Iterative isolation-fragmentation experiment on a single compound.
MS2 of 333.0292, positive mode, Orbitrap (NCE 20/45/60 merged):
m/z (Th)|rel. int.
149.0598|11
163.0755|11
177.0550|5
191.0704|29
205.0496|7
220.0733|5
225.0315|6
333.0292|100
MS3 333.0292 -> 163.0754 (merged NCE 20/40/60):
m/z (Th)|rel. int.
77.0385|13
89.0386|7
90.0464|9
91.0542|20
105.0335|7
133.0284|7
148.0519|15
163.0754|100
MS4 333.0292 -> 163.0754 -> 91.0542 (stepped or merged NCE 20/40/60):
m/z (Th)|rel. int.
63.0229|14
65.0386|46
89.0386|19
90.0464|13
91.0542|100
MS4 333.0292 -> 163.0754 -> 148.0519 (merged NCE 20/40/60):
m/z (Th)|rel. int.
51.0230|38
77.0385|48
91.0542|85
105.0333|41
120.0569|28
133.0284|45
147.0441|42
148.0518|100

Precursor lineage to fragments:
C14H15Cl2O5+ -(C4H4Cl2O3)-> C10H11O2+ -(CH3)-> C9H8O2+
Q: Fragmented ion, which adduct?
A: [M+H]+
Q: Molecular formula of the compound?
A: C14H14Cl2O5
Q: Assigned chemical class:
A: Isocoumarins and derivatives
Q: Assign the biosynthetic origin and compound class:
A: Shikimates and Phenylpropanoids > Coumarins > Isocoumarins
Q: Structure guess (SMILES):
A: COc1cc(OC)c2c(=O)oc(CC(O)C(Cl)Cl)cc2c1
Q: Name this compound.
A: 3-(3,3-dichloro-2-hydroxypropyl)-6,8-dimethoxyisochromen-1-one
Q: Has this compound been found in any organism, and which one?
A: Hamigera fusca
